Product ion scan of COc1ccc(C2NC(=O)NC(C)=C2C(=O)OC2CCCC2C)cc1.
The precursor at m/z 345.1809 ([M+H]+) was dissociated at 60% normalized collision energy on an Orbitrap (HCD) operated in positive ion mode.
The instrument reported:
above 30% of base peak: m/z 174.0923,161.0603
5-30%: m/z 185.0606,159.0811,144.0575,136.0762,133.0652,55.0543
